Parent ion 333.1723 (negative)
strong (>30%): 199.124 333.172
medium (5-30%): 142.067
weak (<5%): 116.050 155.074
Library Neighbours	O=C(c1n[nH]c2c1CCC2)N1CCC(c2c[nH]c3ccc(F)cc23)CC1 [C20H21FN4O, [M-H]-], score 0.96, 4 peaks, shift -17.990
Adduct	[M-H]-
Candidate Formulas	C12H24ClFN8 (-0.2 ppm), C20H22N4O (+0.6 ppm), C10H20F2N10O (+1.8 ppm), C20H30S2 (+2.0 ppm); 34 CHNOPSFCl formulas within 10 ppm
Formula	C20H22N4O
Smiles	O=C(c1n[nH]c2c1CCC2)N1CCC(c2c[nH]c3ccccc23)CC1
Name	3-(1-{1H,4H,5H,6H-cyclopenta[c]pyrazole-3-carbonyl}piperidin-4-yl)-1H-indole
Instrument	Bruker timsTOF Pro 2
Collision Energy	stepped 20/40/60 eV
Ccs	191.2
